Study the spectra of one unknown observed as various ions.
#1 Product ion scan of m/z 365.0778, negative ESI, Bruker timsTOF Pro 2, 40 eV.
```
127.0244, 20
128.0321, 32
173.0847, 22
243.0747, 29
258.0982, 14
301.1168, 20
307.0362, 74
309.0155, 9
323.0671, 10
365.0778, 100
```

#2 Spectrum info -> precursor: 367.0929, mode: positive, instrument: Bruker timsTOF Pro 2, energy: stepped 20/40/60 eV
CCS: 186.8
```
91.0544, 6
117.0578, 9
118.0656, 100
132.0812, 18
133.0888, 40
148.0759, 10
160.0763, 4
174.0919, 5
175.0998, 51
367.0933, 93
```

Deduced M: 366.0851 from 365.0778 as [M-H]-, 366.0856 from 367.0929 as [M+H]+.
Question: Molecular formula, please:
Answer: C17H16F2N2O3S
Question: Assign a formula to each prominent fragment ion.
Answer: from the [M-H]- precursor, 323.0671 C15H13F2N2O2S-; 309.0155 C13H7F2N2O3S-; 307.0362 C14H9F2N2O2S-; 173.0847 C11H11NO-; 128.0321 C6H4F2N-
Question: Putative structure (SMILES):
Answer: CC(=O)N1c2ccc(S(=O)(=O)Nc3ccc(F)c(F)c3)cc2CC1C
Question: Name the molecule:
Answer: 1-acetyl-N-(3,4-difluorophenyl)-2-methyl-2,3-dihydro-1H-indole-5-sulfonamide
